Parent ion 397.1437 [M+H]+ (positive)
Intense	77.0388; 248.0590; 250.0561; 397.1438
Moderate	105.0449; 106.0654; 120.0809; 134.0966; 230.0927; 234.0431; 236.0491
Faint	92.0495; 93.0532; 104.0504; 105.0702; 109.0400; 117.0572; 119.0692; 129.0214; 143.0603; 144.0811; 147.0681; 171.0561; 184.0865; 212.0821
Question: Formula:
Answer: C21H21ClN4O2
Question: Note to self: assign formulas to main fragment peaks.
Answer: 248.0590 C12H11ClN3O+, 234.0431 C11H9ClN3O+, 134.0966 C9H12N+, 106.0654 C7H8N+, 77.0388 C6H5+
Question: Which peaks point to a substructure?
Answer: 77.0388 = phenyl
Question: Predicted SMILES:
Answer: Cc1cccc(C)c1NC(=O)CN(C)c1cnn(-c2ccccc2)c(=O)c1Cl
Question: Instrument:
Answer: Bruker timsTOF Pro 2
Question: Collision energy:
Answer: stepped 20/40/60 eV
Question: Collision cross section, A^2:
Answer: 194.8
